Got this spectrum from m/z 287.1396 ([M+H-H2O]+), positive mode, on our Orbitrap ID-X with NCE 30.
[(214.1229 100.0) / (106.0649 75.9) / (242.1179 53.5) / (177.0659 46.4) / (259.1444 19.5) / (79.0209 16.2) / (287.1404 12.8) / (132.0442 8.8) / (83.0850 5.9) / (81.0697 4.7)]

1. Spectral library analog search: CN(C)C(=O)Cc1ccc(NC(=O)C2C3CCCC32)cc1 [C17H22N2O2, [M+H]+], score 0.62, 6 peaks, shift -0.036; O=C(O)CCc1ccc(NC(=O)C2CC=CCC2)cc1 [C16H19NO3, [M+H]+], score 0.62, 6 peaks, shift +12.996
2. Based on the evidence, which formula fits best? C16H20N2O4
3. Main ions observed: 259.1444 C15H19N2O2+; 242.1179 C15H16NO2+; 214.1229 C14H16NO+; 177.0659 C9H9N2O2+; 132.0442 C8H6NO+; 106.0649 C7H8N+; 83.0850 C6H11+; 81.0697 C6H9+
4. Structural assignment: NC(=O)Cc1ccc(NC(=O)C2CCCC(C(=O)O)C2)cc1
